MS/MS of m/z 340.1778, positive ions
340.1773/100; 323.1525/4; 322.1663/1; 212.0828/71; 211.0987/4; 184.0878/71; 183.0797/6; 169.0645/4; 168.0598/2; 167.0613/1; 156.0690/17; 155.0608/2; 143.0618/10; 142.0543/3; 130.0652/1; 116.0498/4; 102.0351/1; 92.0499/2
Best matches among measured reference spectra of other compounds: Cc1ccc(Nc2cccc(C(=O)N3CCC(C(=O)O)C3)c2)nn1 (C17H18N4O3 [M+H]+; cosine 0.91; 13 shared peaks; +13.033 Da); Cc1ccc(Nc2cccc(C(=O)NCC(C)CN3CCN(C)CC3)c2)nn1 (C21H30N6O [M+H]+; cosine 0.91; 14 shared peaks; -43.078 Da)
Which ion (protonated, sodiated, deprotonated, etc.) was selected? [M+H]+
Formulas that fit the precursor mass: C9H23FN9O2P (+2.6 ppm), C18H21N5O2 (+2.9 ppm), C12H26ClN5O4 (+9.4 ppm); 32 CHNOPSFCl formulas within 10 ppm
Q: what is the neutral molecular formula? C18H21N5O2
Annotated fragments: 323.1525 C18H19N4O2+, 212.0828 C12H10N3O+, 211.0987 C12H11N4+, 184.0878 C11H10N3+, 169.0645 C12H9O+, 156.0690 C10H8N2+, 143.0618 C9H7N2+, 116.0498 C8H6N+
Which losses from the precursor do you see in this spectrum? H3N (ammonia) to 323.1525
Does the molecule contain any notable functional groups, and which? amide; lactam; aniline nitrogen; benzene ring
Compound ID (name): N-(2-methyl-6-oxopiperidin-3-yl)-3-[(6-methylpyridazin-3-yl)amino]benzamide
SMILES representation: c1(C)ccc(Nc2cccc(C(=O)NC3CCC(=O)NC3C)c2)nn1
Which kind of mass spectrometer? Bruker timsTOF Pro 2
Which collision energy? stepped 20/40/60 eV
Collision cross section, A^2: 178.9
